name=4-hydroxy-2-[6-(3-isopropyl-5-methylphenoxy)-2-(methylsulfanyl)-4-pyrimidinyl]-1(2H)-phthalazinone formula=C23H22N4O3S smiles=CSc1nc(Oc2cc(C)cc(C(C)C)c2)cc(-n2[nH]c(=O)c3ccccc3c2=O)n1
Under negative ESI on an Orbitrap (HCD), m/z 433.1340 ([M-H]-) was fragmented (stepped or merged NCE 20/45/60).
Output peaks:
#	m/z	norm. int. %	Ion
1	173.107	100
2	146.023	69
3	433.132	55	C23H21N4O3S-
4	57.975	9
5	161.034	9
6	157.076	6
7	46.995	5	CH3S-
8	149.096	4
9	90.009	4
10	158.084	3
11	289.100	3
12	237.040	3
13	65.998	3
14	41.998	2	CNO-
